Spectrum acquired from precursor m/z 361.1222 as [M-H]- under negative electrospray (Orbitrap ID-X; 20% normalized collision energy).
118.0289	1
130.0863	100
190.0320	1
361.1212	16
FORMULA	C18H22N2O4S
RDBE	9
SMILES	c1(-c2nc(CC(=O)NC(CC(C)C)C(=O)O)cs2)ccccc1OC
